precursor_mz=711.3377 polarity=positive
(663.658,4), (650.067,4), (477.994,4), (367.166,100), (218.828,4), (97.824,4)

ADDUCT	[2M+Na]+
FORMULA	C19H24N2O4
INSTRUMENT	Bruker timsTOF Pro 2
COLLISION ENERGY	60 eV
CCS	259.7
